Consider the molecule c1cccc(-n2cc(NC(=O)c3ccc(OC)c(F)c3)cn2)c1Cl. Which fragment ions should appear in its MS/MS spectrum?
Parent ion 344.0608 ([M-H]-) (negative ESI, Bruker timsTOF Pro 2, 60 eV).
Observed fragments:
mz,intensity
110.017,100
115.030,3
136.020,14
139.031,3
191.025,4
237.044,5
237.047,4
281.009,4
CCS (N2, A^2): 184.3
